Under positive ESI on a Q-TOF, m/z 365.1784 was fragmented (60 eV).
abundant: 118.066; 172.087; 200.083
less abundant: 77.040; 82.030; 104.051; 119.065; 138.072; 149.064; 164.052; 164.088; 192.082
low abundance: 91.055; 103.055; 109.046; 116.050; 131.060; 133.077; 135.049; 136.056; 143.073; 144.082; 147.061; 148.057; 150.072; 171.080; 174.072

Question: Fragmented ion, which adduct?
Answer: [M+H]+
Question: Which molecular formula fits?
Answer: C21H21FN4O
Question: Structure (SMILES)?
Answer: Cc1ccc(F)c2c1N(C(=O)Cc1nnc(-c3ccccc3)n1C)CCC2
